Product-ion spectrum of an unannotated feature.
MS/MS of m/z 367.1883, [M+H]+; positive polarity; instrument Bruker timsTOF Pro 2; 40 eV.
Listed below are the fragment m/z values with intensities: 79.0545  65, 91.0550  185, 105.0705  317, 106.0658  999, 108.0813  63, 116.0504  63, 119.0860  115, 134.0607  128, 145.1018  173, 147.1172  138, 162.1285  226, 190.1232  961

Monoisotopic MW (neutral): 366.1804
Formula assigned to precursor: C19H23N6O2+
Which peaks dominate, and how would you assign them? 190.1232 C12H16NO+; 162.1285 C11H16N+; 106.0658 C7H8N+
Peak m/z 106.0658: C7H8N+
Proposed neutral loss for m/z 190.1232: C7H7N5O
Hallmark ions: 91.0550 = benzyl/tropylium
Which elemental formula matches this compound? C19H22N6O2
How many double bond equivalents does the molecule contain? 12
Which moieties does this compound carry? amide; benzene ring; pyrimidine
Annotation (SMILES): O=C(Nc1cccc(CNC(=O)c2nc3nccc(C)n3n2)c1)C(C)CC
